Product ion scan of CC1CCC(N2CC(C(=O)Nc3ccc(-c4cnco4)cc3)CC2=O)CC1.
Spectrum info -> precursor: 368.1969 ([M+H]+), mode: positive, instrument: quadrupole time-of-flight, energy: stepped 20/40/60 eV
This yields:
	84.046 8 C4H6NO+
	97.102 8 C7H13+
	106.066 5 C7H8N+
	112.040 2 C5H6NO2+
	126.129 44 C8H16N+
	132.070 3 C8H8N2+
	133.077 10 C8H9N2+
	159.056 6 C9H7N2O+
	160.065 10 C9H8N2O+
	161.072 66 C9H9N2O+
	173.072 2 C10H9N2O+
	197.072 3 C12H9N2O+
	215.082 22 C12H11N2O2+
	225.067 5 C13H9N2O2+
	243.077 45 C13H11N2O3+
	255.078 3 C14H11N2O3+
	272.104 100 C14H14N3O3+
	368.198 57 C21H26N3O3+
CCS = 202.6
